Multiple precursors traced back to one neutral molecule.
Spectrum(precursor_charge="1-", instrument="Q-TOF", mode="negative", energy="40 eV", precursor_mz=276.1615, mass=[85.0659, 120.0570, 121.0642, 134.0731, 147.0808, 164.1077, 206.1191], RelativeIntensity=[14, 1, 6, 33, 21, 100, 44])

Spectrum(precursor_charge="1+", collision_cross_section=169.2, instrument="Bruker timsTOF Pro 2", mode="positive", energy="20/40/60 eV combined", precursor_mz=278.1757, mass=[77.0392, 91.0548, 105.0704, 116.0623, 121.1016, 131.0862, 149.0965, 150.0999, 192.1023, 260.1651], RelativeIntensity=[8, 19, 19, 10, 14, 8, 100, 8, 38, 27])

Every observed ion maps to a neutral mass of 277.1688 from 276.1615 as [M-H]-; 277.1684 from 278.1757 as [M+H]+.
Q: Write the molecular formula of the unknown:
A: C16H23NO3
Q: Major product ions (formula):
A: from the [M+H]+ precursor, 260.1651 C16H22NO2+; 192.1023 C11H14NO2+; 149.0965 C10H13O+; 105.0704 C8H9+; 91.0548 C7H7+
Q: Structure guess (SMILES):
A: C1CCC1(O)CC(=O)NCCc1cc(C)c(O)c(C)c1
